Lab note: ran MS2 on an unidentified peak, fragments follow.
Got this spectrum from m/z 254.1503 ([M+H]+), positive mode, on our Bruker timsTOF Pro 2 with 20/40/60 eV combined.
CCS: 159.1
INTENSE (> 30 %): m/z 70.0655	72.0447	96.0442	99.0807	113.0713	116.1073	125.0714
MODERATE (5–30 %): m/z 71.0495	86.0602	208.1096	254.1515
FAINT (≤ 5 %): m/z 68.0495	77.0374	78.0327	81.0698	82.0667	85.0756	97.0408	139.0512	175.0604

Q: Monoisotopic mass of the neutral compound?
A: 253.1426
Q: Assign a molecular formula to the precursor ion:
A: C12H20N3O3+
Q: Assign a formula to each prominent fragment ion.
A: 125.0714 C6H9N2O+; 116.1073 C6H14NO+; 113.0713 C5H9N2O+; 99.0807 C6H11O+; 96.0442 C5H6NO+; 72.0447 C3H6NO+; 71.0495 C4H7O+; 70.0655 C4H8N+
Q: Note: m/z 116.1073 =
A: C6H14NO+
Q: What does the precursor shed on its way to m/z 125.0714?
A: C6H11NO2
Q: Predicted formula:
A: C12H19N3O3
Q: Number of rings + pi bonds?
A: 5
Q: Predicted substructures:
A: urea
Q: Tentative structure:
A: Cc1onc(C)c1NC(=O)NC1CC(OCC)C1
